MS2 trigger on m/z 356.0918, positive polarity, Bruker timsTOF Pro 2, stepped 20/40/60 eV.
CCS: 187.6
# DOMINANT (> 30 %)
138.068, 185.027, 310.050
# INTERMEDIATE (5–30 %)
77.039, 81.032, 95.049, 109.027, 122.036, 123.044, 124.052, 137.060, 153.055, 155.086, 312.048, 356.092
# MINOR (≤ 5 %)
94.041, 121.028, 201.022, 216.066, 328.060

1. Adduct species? [M+H]+
2. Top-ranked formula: C14H17N3O6S
3. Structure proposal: CCOC(=O)c1cc(NS(=O)(=O)c2ccc(OC)c(OC)c2)[nH]n1
